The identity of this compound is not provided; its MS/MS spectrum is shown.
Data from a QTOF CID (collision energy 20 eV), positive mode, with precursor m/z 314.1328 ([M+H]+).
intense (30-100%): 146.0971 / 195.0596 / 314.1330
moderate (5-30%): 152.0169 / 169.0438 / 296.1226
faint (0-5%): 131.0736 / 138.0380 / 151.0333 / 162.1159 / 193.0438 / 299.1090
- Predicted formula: C17H19N3OS
- Best-matching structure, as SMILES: c12ccccc1N(C)CCN(C(=O)c1csc(C3CC3)n1)C2
- Compound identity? 4-(2-cyclopropyl-1,3-thiazole-4-carbonyl)-1-methyl-2,3,4,5-tetrahydro-1H-1,4-benzodiazepine
